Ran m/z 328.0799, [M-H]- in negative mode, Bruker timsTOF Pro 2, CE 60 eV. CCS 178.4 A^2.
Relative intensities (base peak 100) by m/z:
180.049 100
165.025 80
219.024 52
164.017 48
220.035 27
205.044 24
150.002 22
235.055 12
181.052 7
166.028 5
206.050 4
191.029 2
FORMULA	C13H19N3O3S2
GROUPS	sulfonamide, thiophene, pyrimidine
SMILES	C(c1nc2sc(C(C)(C)C)cc2c(=O)[nH]1)S(=O)(=O)N(C)C
